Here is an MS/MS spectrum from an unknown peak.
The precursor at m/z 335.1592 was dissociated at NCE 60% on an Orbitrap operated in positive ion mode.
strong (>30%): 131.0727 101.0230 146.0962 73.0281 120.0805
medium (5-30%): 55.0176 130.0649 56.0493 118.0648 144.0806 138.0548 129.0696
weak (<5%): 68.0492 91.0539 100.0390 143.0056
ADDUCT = [M+H]+
PRECURSOR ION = C17H23N2O5+
FORMULA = C17H22N2O5
SMILES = CCOC(=O)CCC(=O)NCC1CN(c2ccc(C)cc2)C(=O)O1
